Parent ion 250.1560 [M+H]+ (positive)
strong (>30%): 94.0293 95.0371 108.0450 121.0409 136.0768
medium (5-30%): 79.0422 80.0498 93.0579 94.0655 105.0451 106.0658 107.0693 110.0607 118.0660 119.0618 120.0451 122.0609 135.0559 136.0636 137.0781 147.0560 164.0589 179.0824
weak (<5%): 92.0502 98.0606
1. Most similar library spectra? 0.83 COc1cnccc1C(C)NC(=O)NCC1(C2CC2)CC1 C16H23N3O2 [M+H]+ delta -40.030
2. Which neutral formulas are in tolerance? C11H24NO3P (-2.6 ppm), C13H19N3O2 (+4.0 ppm), C8H20ClN7 (+7.4 ppm); 6 CHNOPSFCl formulas within 10 ppm
3. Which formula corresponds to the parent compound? C13H19N3O2
4. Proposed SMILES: COc1cnccc1C(C)NC(=O)N1CCCC1
5. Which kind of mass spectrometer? Bruker timsTOF Pro 2
6. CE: 60 eV
